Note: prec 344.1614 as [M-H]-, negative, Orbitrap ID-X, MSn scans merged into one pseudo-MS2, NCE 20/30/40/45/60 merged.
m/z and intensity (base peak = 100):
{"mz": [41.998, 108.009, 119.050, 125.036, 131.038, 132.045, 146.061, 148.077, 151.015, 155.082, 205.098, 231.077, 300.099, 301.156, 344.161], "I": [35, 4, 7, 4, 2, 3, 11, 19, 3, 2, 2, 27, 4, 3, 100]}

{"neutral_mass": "345.1689", "precursor_ion": "C18H22N3O4-", "fragments": "231.077 C12H11N2O3-; 148.077 C9H10NO-; 41.998 CNO-", "diagnostic_ions": "41.998 = cyanate", "formula": "C18H23N3O4", "rdbe": "9", "groups": "amide, imide, phenol, urea, benzene ring", "smiles": "CCC1(CC)NC(=O)N(CC(=O)N2CCc3ccc(O)cc3C2)C1=O"}
